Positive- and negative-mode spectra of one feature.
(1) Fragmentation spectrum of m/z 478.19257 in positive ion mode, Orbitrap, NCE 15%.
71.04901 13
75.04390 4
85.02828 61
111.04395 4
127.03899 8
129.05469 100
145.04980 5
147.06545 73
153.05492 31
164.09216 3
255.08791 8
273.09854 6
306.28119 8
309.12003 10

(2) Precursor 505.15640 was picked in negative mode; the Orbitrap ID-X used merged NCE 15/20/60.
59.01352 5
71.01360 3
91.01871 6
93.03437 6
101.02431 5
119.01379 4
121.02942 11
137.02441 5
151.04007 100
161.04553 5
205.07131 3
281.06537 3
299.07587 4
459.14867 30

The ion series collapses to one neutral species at 460.1587 from 478.19257 as [M+NH4]+; 460.1582 from 505.15640 as [M+HCOO]-.
Give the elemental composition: C20H28O12
What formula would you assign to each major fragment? from the [M+HCOO]- precursor, 459.14867 C20H27O12-, 151.04007 C8H7O3-, 121.02942 C7H5O2-, 93.03437 C6H5O-, 91.01871 C6H3O-
Compound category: Organooxygen compounds / Carbohydrates and carbohydrate conjugates
Tentative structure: COC(=O)c1ccccc1OC1OC(CO)C(O)C(O)C1OC1OC(C)C(O)C(O)C1O
